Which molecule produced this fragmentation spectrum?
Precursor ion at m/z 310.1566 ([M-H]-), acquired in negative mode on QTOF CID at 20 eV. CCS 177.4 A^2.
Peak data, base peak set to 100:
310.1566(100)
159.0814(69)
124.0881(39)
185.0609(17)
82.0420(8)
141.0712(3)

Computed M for [M-H]-: 310.1566 + 1.0073 = 311.1639
25 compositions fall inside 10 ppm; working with C18H21N3O2 (+1.6 ppm; RDBE 10).
So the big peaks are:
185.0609 C12H9O2-, loss of C6H11N3
159.0814 C11H11O-, loss of C7H9N3O
124.0881 C6H10N3-, loss of C12H10O2
82.0420 C3H4N3-, loss of C15H16O2
Thus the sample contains N-(1-propyl-1H-pyrazol-5-yl)-2,3-dihydrospiro[1-benzopyran-4,1'-cyclopropane]-3'-carboxamide (C18H21N3O2), drawn as C1CC2(CC2C(=O)Nc2ccnn2CCC)c2ccccc2O1.
